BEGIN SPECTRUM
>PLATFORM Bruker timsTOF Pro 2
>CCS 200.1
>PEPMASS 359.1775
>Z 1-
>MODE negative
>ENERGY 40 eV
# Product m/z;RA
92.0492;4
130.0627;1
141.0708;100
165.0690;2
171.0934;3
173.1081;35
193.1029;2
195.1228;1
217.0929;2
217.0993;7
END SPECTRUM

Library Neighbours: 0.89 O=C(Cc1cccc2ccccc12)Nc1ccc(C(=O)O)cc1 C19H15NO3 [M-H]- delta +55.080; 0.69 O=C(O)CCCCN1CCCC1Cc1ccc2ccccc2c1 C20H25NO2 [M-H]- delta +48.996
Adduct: [M-H]-
Candidate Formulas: C17H30Cl2N4 (+0.1 ppm), C23H24N2O2 (+2.8 ppm), C17H26F2N2O4 (-3.6 ppm), C11H30FN6O2PS (-6.9 ppm), C15H31F3N2S2 (-9.2 ppm); 57 CHNOPSFCl formulas within 10 ppm
Formula: C23H24N2O2
Smiles: CC1(Cc2cccc3ccccc23)CCCN1Cc1ncccc1C(=O)O
